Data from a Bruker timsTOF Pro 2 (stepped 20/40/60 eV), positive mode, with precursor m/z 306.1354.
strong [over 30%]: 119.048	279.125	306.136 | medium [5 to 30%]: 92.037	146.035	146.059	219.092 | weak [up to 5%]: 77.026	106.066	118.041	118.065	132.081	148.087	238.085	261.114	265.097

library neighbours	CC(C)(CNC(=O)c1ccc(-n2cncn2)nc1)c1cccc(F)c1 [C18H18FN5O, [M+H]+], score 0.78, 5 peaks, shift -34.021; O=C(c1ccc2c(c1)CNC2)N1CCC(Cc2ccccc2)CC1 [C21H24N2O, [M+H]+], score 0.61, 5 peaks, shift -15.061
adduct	[M+H]+
formula	C17H15N5O
fragments	219.092 C15H11N2+; 146.059 C9H8NO+; 119.048 C8H7O+
smiles	C=CCN(C(=O)c1ccnc(-n2cncn2)c1)c1ccccc1
name	N-phenyl-N-(prop-2-en-1-yl)-2-(1H-1,2,4-triazol-1-yl)pyridine-4-carboxamide
